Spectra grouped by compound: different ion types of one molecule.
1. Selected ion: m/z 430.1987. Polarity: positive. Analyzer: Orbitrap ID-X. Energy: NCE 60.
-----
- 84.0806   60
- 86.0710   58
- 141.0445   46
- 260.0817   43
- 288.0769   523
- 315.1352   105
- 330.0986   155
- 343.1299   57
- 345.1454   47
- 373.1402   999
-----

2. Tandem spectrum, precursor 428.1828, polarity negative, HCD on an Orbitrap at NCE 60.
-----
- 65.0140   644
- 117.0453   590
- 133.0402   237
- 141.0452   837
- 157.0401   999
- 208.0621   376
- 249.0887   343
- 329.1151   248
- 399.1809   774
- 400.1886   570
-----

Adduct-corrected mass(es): 429.1914 from 430.1987 as [M+H]+, 429.1901 from 428.1828 as [M-H]-.
{"formula": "C23H23N7O2", "fragments": "from the [M-H]- precursor, 400.1886 C22H22N7O-; 399.1809 C22H21N7O-; 329.1151 C18H13N6O-; 249.0887 C13H9N6-; 208.0621 C11H6N5-", "smiles": "CN1CCN(c2nc(Nc3ccc4c(c3)OCO4)c3cnn(-c4ccccc4)c3n2)CC1", "name": "N-(2H-1,3-benzodioxol-5-yl)-6-(4-methylpiperazin-1-yl)-1-phenyl-1H-pyrazolo[3,4-d]pyrimidin-4-amine"}
